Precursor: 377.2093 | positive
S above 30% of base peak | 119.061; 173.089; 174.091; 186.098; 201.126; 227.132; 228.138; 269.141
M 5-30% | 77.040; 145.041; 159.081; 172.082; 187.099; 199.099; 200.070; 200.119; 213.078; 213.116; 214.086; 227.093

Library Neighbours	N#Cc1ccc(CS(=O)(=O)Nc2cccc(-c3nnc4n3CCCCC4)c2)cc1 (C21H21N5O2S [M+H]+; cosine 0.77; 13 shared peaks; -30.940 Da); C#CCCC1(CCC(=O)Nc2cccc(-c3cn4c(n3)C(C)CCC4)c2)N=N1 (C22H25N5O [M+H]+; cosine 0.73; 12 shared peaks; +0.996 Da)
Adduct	[M+H]+
Formula	C21H24N6O
Fragments	269.141 C15H17N4O+, 227.132 C13H15N4+, 200.119 C12H14N3+, 199.099 C11H11N4+, 119.061 C7H7N2+
Diagnostic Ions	77.040 = phenyl
Smiles	C#CCCC1(CCC(=O)Nc2cccc(-c3nnc4n3CCCCC4)c2)N=N1
Instrument	Bruker timsTOF Pro 2
Collision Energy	60 eV
Ccs	195.3
